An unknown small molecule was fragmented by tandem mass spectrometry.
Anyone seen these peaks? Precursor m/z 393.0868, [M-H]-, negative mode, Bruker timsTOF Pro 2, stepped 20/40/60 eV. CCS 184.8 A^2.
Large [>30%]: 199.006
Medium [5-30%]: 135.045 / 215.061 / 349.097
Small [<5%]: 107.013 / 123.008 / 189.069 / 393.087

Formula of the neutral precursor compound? C16H18N4O6S. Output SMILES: Cn1cnnc1C1CCCN1S(=O)(=O)c1cc2c(c(C(=O)O)c1)OCCO2.
